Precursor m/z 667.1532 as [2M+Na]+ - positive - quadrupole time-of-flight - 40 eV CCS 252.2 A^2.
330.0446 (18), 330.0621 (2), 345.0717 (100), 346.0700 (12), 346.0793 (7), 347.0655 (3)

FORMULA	C15H18N2O2S2
